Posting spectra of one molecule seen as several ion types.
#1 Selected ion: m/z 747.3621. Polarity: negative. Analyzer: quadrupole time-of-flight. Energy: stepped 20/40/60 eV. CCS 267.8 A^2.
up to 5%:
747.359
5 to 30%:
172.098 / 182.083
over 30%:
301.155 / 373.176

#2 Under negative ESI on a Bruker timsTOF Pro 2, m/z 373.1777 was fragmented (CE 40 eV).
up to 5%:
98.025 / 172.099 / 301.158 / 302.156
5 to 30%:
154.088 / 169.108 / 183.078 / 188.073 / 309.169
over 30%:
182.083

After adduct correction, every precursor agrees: 374.1847 from 747.3621 as [2M-H]-; 374.1850 from 373.1777 as [M-H]-.
{"formula": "C20H26N2O5", "fragments": "from the [M-H]- precursor, 301.158 C17H21N2O3-, 188.073 C11H10NO2-, 183.078 C8H11N2O3-, 182.083 C9H12NO3-, 154.088 C8H12NO2-", "smiles": "O=C(O)CCN(C(=O)C1CC(=O)N(Cc2ccccc2)C1)C1CCOCC1"}
